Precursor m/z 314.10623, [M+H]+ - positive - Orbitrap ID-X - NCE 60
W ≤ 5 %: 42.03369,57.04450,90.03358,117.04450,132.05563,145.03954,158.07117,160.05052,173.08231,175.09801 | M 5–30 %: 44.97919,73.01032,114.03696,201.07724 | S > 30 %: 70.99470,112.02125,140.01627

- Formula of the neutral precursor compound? C15H15N5OS
- Structural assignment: Cc1nc(-c2cccc(NC(=O)c3sc(C)nc3C)c2)n[nH]1
